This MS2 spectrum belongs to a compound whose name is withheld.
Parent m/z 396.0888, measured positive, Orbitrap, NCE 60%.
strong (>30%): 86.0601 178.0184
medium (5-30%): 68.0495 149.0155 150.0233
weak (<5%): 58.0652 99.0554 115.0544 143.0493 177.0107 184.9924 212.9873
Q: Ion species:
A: [M+H]+
Q: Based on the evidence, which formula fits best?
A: C18H19Cl2N3O3
Q: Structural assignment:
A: CCc1nnc(C2CC(O)CN2C(=O)C2CC2c2ccc(Cl)cc2Cl)o1
